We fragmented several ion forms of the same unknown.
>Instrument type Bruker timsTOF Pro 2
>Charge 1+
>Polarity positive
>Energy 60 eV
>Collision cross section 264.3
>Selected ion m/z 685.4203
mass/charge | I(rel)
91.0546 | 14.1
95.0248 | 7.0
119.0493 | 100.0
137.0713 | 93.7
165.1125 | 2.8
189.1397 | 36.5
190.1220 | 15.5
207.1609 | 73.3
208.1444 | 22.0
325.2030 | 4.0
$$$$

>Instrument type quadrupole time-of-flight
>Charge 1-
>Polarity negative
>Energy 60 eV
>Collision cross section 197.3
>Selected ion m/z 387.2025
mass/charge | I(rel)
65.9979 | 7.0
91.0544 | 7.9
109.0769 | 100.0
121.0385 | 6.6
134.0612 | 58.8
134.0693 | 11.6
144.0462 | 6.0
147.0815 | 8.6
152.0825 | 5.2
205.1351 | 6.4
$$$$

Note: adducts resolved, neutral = 342.2065 from 685.4203 as [2M+H]+, 342.2043 from 387.2025 as [M+HCOO]-.
formula	C19H26N4O2
fragments	from the [M+HCOO]- precursor, 205.1351 C12H17N2O-; 147.0815 C10H11O-; 134.0612 C8H8NO-; 109.0769 C6H9N2-; 91.0544 C7H7-
smiles	CCCn1cc(C(=O)NC(C)C(C)NC(=O)c2ccccc2C)cn1
